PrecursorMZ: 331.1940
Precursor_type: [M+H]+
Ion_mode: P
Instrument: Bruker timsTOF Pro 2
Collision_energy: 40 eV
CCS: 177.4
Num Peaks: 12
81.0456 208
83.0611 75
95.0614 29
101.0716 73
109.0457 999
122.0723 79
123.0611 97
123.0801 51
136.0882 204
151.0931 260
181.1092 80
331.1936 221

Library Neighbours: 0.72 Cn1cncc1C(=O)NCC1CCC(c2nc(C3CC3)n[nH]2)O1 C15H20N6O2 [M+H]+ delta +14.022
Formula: C18H23FN4O
Diagnostic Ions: 109.0457 = fluorobenzyl
Smiles: n1cc2n(c1)CCN(CC(=O)NC(c1ccc(F)cc1)C(C)C)C2
